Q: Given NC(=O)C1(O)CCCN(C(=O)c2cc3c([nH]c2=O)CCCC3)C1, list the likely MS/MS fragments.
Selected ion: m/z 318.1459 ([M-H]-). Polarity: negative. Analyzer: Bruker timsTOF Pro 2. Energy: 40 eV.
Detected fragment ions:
mz 125.072 intensity 252 C6H9N2O- / mz 143.082 intensity 148 C6H11N2O2- / mz 144.066 intensity 103 / mz 148.078 intensity 999 C9H10NO- / mz 173.073 intensity 642 C10H9N2O- / mz 191.083 intensity 685 C10H11N2O2- / mz 192.068 intensity 682 / mz 205.100 intensity 179 C11H13N2O2- / mz 255.114 intensity 208 C15H15N2O2- / mz 257.128 intensity 91 C15H17N2O2- / mz 273.125 intensity 453 C15H17N2O3- / mz 300.136 intensity 422 C16H18N3O3-
